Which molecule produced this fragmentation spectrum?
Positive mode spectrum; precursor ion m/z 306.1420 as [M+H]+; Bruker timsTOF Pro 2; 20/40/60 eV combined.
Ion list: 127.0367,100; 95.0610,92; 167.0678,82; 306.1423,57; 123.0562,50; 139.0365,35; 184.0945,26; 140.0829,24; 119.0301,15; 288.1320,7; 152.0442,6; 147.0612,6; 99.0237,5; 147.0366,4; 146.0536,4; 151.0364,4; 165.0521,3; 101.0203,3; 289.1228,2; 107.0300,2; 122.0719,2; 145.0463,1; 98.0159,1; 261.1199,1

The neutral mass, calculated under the [M+H]+ assumption, is 306.1420 - 1.0073 = 305.1347 Da.
Candidates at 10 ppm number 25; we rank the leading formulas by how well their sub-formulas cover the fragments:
C16H17F2N3O +2.5 ppm, 78%
C11H23N5OS2 +1.1 ppm, 69%
C13H18F3N3O2 -1.3 ppm, 69%
C13H21F2N3OS -8.6 ppm, 69%
C9H14F3N9 +7.5 ppm, 59%
Taking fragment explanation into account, C16H17F2N3O ranks highest (+2.5 ppm; RDBE 9).
Proposed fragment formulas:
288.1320 C16H16F2N3+, loss of water (H2O)
184.0945 C10H12F2N+, loss of C6H6N2O
167.0678 C10H9F2+, loss of C6H9N3O
152.0442 C9H6F2+, loss of C7H12N3O
151.0364 C9H5F2+, loss of C7H13N3O
140.0829 C6H10N3O+, loss of C10H8F2
139.0365 C8H5F2+, loss of C8H13N3O
127.0367 C7H5F2+, loss of C9H13N3O
123.0562 C6H7N2O+, loss of C10H11F2N
Explained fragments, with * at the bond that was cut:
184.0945 *NCC1(c2ccc(F)cc2F)CC1
167.0678 *CC1(c2ccc(F)cc2F)CC1
152.0442 *C1(c2ccc(F)cc2F)CC1
151.0364 *C1(c2ccc(F)cc2F)CC1
The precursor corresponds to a C16H17F2N3O species with structure Cc1cc(CC(=O)NCC2(c3ccc(F)cc3F)CC2)n[nH]1.
